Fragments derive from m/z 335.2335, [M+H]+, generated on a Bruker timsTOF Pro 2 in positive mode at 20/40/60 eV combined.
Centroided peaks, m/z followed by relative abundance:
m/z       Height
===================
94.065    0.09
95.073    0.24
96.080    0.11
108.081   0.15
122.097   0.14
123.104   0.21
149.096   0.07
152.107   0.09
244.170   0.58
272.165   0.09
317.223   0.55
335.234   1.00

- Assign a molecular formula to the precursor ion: C19H31N2O3+
- Which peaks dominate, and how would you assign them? 317.223 C19H29N2O2+; 244.170 C16H22NO+; 123.104 C8H13N+; 122.097 C8H12N+; 108.081 C7H10N+; 96.080 C6H10N+; 95.073 C6H9N+; 94.065 C6H8N+
- Neutral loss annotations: H2O (water) to 317.223
- Chemical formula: C19H30N2O3
- Resolved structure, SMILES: C1CCN(CCOc2cc(C)ccc2C)CC1(O)CC(=O)N(C)C
